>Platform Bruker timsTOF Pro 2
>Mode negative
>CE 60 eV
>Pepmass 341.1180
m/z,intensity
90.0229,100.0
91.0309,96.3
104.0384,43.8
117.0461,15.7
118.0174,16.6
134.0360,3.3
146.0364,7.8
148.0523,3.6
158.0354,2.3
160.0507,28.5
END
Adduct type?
[M-H]-
Predicted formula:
C18H19ClN4O
Proposed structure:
N#Cc1c[nH]c(C(=O)N2CCCN(Cc3ccc(Cl)cc3)CC2)c1
Molecule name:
5-{4-[(4-chlorophenyl)methyl]-1,4-diazepane-1-carbonyl}-1H-pyrrole-3-carbonitrile
